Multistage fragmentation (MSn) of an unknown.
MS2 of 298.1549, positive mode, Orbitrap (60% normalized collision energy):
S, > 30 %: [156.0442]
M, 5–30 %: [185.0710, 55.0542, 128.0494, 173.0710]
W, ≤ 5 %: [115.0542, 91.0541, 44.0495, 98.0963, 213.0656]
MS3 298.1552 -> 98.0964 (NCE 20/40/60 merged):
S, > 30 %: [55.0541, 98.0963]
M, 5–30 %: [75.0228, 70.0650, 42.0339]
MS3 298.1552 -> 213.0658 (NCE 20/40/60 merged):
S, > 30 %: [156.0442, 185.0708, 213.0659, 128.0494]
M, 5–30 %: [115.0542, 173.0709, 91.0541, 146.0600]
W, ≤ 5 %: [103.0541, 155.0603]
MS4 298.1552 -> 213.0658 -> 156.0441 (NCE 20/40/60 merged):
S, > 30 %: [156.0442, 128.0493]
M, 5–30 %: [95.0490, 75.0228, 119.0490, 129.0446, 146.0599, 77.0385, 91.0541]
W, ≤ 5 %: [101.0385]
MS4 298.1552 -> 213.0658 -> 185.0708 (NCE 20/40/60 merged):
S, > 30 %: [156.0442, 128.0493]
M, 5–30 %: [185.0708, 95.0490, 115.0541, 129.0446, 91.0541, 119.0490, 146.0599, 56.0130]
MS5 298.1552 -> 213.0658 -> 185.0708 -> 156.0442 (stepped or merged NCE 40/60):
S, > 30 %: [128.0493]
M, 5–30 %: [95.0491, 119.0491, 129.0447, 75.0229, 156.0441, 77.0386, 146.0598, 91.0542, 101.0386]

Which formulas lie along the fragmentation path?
C17H20N3O2+ -(C11H8N2O2)-> C6H12N+
C17H20N3O2+ -(C5H11N)-> C12H9N2O2+ -(C2H3NO)-> C10H6NO+
C17H20N3O2+ -(C5H11N)-> C12H9N2O2+ -(CO)-> C11H9N2O+ -(CH3N)-> C10H6NO+
- What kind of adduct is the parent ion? [M+H]+
- Best-fit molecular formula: C17H19N3O2
- Enter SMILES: CN(CC1CC1)C(=O)Cn1ccc(-c2ccccc2)nc1=O
